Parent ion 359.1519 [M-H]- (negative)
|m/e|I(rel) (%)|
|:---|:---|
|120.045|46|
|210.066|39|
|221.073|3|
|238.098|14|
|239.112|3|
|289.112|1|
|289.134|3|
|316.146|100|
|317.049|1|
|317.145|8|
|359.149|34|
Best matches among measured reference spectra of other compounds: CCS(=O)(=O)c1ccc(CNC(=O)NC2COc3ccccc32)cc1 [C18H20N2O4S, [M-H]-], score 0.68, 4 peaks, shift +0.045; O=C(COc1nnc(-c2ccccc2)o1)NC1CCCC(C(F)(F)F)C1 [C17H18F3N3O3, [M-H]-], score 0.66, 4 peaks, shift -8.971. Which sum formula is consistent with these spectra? C21H20N4O2. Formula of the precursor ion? C21H19N4O2-. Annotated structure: c1(NC(=O)c2cccc(C(N)=O)c2)ccc(-c2cn3c(n2)CCCC3)cc1. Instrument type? Bruker timsTOF Pro 2. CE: 40 eV. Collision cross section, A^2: 205.9.
